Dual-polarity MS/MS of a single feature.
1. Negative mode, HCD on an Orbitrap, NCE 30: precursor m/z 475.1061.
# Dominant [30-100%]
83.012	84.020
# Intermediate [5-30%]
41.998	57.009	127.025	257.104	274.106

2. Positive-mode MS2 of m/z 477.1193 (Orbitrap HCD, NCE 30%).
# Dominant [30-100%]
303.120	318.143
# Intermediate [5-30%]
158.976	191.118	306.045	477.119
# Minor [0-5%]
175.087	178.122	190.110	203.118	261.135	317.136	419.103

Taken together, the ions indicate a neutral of 476.1134 from 475.1061 as [M-H]-; 476.1120 from 477.1193 as [M+H]+.
formula	C21H22Cl2N6O3
fragments	from the [M+H]+ precursor, 318.143 C14H18N6O3+, 306.045 C16H14Cl2NO+, 303.120 C13H15N6O3+, 191.118 C11H15N2O+, 158.976 C7H5Cl2+
name	4-amino-N'-[2-[(2,4-dichlorobenzyl)oxy]-4-(diethylamino)benzylidene]-1,2,5-oxadiazole-3-carbohydrazide
smiles	CCN(CC)c1ccc(C=NNC(=O)c2nonc2N)c(OCc2ccc(Cl)cc2Cl)c1
